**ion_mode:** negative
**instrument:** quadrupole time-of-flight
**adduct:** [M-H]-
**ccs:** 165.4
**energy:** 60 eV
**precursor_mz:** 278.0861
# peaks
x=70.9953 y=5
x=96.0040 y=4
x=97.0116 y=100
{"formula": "C14H17NO3S", "fragments": "97.0116 C5H5S-, 96.0040 C5H4S-", "name": "2-(4-methylthiophene-3-carbonyl)-2-azabicyclo[2.2.2]octane-6-carboxylic acid", "smiles": "Cc1cscc1C(=O)N1CC2CCC1C(C(=O)O)C2"}
